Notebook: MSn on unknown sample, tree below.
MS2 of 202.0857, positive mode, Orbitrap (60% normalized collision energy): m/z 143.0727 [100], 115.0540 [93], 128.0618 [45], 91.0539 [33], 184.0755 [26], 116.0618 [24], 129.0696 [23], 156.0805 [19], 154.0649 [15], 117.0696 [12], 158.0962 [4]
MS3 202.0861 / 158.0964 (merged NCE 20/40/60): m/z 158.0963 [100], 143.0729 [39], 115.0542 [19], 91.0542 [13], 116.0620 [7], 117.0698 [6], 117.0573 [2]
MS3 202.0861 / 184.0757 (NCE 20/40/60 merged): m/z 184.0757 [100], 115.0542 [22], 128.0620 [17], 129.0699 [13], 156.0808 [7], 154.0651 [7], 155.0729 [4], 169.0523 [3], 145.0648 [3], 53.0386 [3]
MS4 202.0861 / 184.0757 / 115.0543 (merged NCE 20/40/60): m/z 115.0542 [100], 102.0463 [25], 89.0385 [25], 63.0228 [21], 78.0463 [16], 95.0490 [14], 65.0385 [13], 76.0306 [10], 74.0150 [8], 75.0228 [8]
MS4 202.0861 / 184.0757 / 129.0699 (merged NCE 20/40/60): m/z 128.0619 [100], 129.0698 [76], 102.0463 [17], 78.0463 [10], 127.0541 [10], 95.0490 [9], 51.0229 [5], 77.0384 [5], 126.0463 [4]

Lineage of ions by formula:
C12H12NO2+, minus CO2 gives C11H12N+
C12H12NO2+, minus H2O gives C12H10NO+, minus C2HNO gives C10H9+
ADDUCT	[M+H]+
FORMULA	C12H11NO2
SMILES	c1ccccc1-c1c(C(=O)O)ccn1C
